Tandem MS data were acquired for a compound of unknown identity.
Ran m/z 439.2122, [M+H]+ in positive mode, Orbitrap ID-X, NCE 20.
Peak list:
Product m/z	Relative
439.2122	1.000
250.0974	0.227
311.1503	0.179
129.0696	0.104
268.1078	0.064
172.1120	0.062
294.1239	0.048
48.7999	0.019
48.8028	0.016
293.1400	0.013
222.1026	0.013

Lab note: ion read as [M+H]+, so M = 439.2122 - 1.0073 = 438.2049 Da.
formula_candidates=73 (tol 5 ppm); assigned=C27H26N4O2; error=-1.5 ppm; rdbe=17
Main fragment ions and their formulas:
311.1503 C17H19N4O2+, loss of C10H8
294.1239 C17H16N3O2+, loss of C10H11N
268.1078 C15H14N3O2+, loss of C12H13N
250.0974 C15H12N3O+, loss of C12H15NO
172.1120 C12H14N+, loss of C15H13N3O2
129.0696 C10H9+, loss of C17H18N4O2
Taken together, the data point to Cc1nn(C)c2nc(-c3ccccc3)cc(C(=O)N3CCOC4(CCc5ccccc54)C3)c12 (C27H26N4O2).
